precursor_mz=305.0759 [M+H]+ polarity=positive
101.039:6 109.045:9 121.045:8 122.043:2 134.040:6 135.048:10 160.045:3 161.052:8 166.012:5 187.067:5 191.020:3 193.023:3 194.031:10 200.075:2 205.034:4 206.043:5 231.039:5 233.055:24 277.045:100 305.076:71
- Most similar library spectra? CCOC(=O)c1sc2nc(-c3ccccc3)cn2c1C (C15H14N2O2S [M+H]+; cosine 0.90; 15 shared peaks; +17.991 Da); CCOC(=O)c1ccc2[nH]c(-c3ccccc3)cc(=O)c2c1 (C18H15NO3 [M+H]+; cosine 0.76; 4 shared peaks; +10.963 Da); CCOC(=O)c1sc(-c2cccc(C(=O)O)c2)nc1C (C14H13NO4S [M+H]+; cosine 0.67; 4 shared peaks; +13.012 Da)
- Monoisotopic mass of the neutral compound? 304.0682
- Possible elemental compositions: C15H13FN2O2S (+1.5 ppm), C9H16Cl2F2N4O (+5.6 ppm), C8H16ClF2N4O2P (+6.2 ppm), C11H22Cl2O3S (+6.4 ppm); 64 CHNOPSFCl formulas within 10 ppm
- MolecularFormula: C15H13FN2O2S
- Product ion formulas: 277.045 C13H10FN2O2S+; 233.055 C12H10FN2S+; 109.045 C7H6F+
- Identify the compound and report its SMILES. CCOC(=O)c1sc2nc(-c3ccc(F)cc3)cn2c1C
- Instrument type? Bruker timsTOF Pro 2
- Which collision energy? 20/40/60 eV combined
- CCS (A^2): 169.9
